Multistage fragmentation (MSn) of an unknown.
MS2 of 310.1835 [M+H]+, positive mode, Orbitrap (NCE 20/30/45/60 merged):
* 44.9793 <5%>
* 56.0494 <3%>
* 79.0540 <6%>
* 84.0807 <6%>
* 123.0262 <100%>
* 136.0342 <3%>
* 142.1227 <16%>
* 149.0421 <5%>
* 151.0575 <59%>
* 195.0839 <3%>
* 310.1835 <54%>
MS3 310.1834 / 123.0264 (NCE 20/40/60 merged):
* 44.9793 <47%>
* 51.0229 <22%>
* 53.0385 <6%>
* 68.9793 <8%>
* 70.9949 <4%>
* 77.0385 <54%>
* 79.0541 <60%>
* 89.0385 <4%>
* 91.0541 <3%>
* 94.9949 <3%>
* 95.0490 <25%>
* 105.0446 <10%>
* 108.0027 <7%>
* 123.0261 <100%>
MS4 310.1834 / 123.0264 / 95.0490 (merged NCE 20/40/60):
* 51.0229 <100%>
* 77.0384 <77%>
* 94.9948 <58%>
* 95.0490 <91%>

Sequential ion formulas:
C17H28NO2S+, minus C10H21NO2 gives C7H7S+
{"formula": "C17H27NO2S", "smiles": "Cc1ccc(SCCOCCN2CC(C)OC(C)C2)cc1", "name": "2-(2,6-dimethyl-4-morpholinyl)ethyl 2-[(4-methylphenyl)sulfanyl]ethyl ether"}
